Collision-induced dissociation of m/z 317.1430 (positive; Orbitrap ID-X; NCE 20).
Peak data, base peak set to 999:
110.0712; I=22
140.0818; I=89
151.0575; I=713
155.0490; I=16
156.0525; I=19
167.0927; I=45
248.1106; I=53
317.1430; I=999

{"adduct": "[M+H]+", "fragments": "248.1106 C14H18NOS+, 167.0927 C7H11N4O+, 151.0575 C9H11S+", "formula": "C16H20N4OS", "smiles": "O=C(N1CC(Cn2cncn2)C1)C1(c2cccs2)CCCC1"}
